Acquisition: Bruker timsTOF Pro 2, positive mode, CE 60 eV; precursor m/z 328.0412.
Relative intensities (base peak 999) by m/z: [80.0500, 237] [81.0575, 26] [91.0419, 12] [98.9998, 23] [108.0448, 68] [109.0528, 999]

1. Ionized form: [M+H]+
2. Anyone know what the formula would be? C14H14ClNO4S
3. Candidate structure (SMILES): CCOc1ccc(Cl)cc1S(=O)(=O)Nc1ccccc1O
